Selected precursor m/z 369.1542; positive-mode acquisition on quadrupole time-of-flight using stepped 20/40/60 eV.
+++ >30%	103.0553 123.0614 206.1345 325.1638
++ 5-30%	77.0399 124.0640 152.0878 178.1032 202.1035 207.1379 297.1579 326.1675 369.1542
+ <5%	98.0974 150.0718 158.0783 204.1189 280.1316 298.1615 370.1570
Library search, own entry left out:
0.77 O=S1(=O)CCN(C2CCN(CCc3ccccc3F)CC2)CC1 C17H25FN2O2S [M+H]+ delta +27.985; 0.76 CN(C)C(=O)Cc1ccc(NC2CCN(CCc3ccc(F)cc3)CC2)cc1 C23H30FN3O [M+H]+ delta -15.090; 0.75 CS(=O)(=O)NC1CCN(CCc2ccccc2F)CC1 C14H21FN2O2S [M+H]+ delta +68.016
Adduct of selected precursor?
[M+H]+
neutral_monoisotopic_mass:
368.1460
Possible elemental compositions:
C18H24O8 (-0.5 ppm), C21H27Cl2F (-1.3 ppm), C17H19F3N4O2 (+2.5 ppm), C11H22ClFN8O3 (-4.9 ppm), C16H23F3O6 (+6.1 ppm); 88 CHNOPSFCl formulas within 10 ppm
What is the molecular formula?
C17H19F3N4O2
What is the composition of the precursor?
C17H20F3N4O2+
Groups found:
carboxylic acid, tertiary amine, benzene ring, piperidine, aryl fluoride
Structure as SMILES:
O=C(O)c1nnn(C2CCN(CCc3cccc(F)c3)CC2)c1C(F)F
